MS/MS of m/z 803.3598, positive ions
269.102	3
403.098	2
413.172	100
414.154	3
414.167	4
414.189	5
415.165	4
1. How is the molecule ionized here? [2M+Na]+
2. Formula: C18H26N6O2S
3. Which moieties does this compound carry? amide, thioether, piperazine, pyrimidine
4. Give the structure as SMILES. CC(=O)N1CCN(c2nc3c(c(N4CCN(C(C)=O)CC4)n2)SCC3)CC1
5. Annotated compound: 1-{4-[4-(4-acetylpiperazin-1-yl)-6H,7H-thieno[3,2-d]pyrimidin-2-yl]piperazin-1-yl}ethan-1-one
6. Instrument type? Bruker timsTOF Pro 2
7. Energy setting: 60 eV
